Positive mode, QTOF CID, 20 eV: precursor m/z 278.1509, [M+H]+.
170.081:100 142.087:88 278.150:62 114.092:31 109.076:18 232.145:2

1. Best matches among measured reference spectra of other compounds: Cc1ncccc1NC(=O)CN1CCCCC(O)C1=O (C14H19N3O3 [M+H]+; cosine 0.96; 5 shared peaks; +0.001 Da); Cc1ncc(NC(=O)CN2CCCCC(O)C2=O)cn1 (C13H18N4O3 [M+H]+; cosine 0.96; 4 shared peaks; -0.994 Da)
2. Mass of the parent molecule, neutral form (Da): 277.1426
3. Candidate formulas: C13H24ClNO3 (-3.1 ppm), C14H19N3O3 (+3.5 ppm), C14H19F4N (-6.3 ppm), C11H23N3O3S (-8.6 ppm); 13 CHNOPSFCl formulas within 10 ppm
4. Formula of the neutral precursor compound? C14H19N3O3
5. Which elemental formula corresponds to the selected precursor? C14H20N3O3+
6. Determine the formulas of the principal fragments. 170.081 C8H12NO3+; 142.087 C7H12NO2+; 114.092 C6H12NO+; 109.076 C6H9N2+
7. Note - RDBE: 7
8. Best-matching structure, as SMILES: OC1CCCCN(CC(=O)Nc2ccc(C)nc2)C1=O
